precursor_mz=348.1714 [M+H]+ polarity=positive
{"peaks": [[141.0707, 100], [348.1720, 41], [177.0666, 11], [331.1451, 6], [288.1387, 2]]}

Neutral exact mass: 347.1634. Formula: C21H21N3O2. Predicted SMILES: c1cc(CNC(N)=O)ccc1C(=O)N(C)Cc1ccc2ccccc2c1. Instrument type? Bruker timsTOF Pro 2. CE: 20 eV. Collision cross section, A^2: 189.4.
